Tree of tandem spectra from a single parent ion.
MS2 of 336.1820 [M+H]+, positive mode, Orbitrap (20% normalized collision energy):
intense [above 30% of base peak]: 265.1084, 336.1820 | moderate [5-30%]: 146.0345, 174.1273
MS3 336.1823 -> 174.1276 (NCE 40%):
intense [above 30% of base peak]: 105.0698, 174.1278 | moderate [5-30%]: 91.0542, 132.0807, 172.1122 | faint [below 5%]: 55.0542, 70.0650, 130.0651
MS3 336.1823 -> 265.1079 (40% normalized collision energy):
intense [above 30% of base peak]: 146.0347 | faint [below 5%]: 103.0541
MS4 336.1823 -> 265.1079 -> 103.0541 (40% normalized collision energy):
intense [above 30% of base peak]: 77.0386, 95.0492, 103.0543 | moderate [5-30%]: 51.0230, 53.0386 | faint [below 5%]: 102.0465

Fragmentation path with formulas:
C19H22N5O+ -(C7H6N4O)-> C12H16N+
C19H22N5O+ -(C4H9N)-> C15H13N4O+ -(C7H6N4O)-> C8H7+
Q: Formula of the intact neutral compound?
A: C19H21N5O
Q: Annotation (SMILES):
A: O=C(NC(CN1CCCC1)c1ccccc1)c1cnn2ccncc12
